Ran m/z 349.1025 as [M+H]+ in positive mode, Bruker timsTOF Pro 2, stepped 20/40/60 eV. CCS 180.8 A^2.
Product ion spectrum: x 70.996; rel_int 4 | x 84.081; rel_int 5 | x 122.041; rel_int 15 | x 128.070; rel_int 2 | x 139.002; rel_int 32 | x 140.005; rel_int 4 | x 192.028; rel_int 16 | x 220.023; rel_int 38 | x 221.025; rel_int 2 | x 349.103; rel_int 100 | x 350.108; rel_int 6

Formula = C17H17FN2O3S
Smiles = C1CC(C(=O)O)CN(C(=O)c2sc(-c3ccc(F)cc3)nc2C)C1
Name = 1-[2-(4-fluorophenyl)-4-methyl-1,3-thiazole-5-carbonyl]piperidine-3-carboxylic acid
